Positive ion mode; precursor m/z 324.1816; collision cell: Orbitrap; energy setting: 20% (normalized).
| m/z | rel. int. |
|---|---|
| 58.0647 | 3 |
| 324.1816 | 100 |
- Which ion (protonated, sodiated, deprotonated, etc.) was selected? [M+H]+
- Possible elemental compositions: C18H29NS2 (+0.6 ppm), C18H21N5O (-0.9 ppm), C10H25N7O3S (+1.1 ppm); 11 CHNOPSFCl formulas within 5 ppm
- Which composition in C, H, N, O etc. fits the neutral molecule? C18H21N5O
- Precursor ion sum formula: C18H22N5O+
- Single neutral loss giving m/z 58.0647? C15H14N4O
- Translate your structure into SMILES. NC(=O)CN1CC2CN(c3ccc(-c4ccccc4)nn3)CC2C1
